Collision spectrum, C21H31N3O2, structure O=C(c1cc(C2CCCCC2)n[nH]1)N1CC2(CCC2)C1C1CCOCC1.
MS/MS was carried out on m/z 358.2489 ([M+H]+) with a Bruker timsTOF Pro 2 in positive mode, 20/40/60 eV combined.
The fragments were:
m/e	358.2497	206.1294	195.1186	194.1296	177.1031
I	6	12	3	9	100
ann	C21H32N3O2+	C11H16N3O+	-	C10H16N3O+	C10H13N2O+
